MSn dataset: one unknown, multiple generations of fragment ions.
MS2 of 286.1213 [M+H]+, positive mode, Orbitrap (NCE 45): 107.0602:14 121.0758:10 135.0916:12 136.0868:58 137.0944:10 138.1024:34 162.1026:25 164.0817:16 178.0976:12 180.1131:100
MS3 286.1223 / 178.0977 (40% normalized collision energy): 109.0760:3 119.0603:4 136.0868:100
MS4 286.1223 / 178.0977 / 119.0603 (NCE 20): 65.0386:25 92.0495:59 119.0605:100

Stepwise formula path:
C12H20N3O3S+, minus C3H8O2S gives C9H12N3O+, minus C2H5NO gives C7H7N2+
{"formula": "C12H19N3O3S", "smiles": "CC(C)S(=O)(=O)CC(=O)Nc1c2c(nn1C)CCC2"}
